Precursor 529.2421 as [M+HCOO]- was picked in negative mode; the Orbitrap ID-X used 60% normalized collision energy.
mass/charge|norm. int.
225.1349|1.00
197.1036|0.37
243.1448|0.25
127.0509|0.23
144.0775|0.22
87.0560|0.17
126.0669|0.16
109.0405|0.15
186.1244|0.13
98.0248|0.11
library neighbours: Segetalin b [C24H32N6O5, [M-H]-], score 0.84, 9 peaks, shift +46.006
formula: C24H32N6O5
class: Amino acids, peptides, and analogues
smiles: CC1NC(=O)CNC(=O)C(C(C)C)NC(=O)C(C)NC(=O)C(Cc2c[nH]c3ccccc23)NC1=O
name: 9-(1H-indol-3-ylmethyl)-6,12-dimethyl-3-propan-2-yl-1,4,7,10,13-pentazacyclopentadecane-2,5,8,11,14-pentone
